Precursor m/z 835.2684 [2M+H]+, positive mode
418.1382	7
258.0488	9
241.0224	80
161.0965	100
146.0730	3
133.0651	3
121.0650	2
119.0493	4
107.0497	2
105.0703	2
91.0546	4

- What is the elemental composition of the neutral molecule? C21H18F3N3O3
- Main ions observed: 258.0488 C10H7F3N3O2+, 241.0224 C10H4F3N2O2+, 161.0965 C11H13O+, 119.0493 C8H7O+, 91.0546 C7H7+
- Groups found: amide; methoxy; benzene ring; trifluoromethyl
- Identify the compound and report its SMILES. COc1ccccc1C1(CNC(=O)c2cccc(-c3noc(C(F)(F)F)n3)c2)CC1
- MS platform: Bruker timsTOF Pro 2
- Which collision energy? 60 eV
- CCS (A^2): 264.9
